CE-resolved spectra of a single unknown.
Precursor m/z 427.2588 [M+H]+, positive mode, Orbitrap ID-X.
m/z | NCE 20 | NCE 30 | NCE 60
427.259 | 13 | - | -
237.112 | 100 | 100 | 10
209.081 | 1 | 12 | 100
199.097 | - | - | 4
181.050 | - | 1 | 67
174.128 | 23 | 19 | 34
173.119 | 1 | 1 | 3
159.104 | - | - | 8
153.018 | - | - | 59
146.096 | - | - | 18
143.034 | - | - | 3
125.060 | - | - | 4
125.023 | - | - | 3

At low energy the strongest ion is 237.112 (C13H17O4+), but at high energy 209.081 (C11H13O4+) outgrows it.
- Annotated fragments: 237.112 C13H17O4+, 209.081 C11H13O4+, 174.128 C12H16N+, 146.096 C10H12N+
- So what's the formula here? C25H34N2O4
- Predicted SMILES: CCOc1cc(C(=O)NCCc2ccc3c(c2)CCCN3C)cc(OCC)c1OCC
